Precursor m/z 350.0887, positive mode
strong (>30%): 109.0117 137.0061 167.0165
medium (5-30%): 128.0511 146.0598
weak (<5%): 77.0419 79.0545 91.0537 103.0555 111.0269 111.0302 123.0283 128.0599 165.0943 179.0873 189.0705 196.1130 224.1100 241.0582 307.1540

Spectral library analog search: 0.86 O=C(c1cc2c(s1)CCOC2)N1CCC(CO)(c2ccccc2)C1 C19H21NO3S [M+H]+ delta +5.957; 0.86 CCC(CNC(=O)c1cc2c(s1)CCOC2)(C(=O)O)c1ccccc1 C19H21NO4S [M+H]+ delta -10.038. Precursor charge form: [M+H]+. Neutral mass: 349.0806. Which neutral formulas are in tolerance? C17H19NO3S2 (+2.3 ppm), C11H16ClN5O6 (+7.2 ppm), C8H18F2N5O4PS (+8.3 ppm); 96 CHNOPSFCl formulas within 10 ppm. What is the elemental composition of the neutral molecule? C17H19NO3S2. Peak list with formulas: 167.0165 C8H7O2S+; 146.0598 C9H8NO+; 137.0061 C7H5OS+; 128.0511 C9H6N+; 109.0117 C6H5S+. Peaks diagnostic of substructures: 91.0537 = benzyl/tropylium. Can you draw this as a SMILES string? Cc1c(CS(C)=O)cccc1NC(=O)c1cc2c(s1)CCOC2. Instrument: Bruker timsTOF Pro 2. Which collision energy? 60 eV. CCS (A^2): 181.8.
